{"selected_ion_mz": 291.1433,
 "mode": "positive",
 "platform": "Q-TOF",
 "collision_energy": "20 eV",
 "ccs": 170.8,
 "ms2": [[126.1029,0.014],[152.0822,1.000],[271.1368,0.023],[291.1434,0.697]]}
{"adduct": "[M+H]+", "neutral_mass": "290.1354", "formula": "C12H17F3N4O", "fragments": "152.0822 C7H10N3O+", "groups": "urea; pyrazole; trifluoromethyl", "name": "rac-1-(3-ethyl-1-methyl-1H-pyrazol-4-yl)-3-{[(1R,2R)-2-(trifluoromethyl)cyclopropyl]methyl}urea", "smiles": "CCc1nn(C)cc1NC(=O)NCC1CC1C(F)(F)F"}
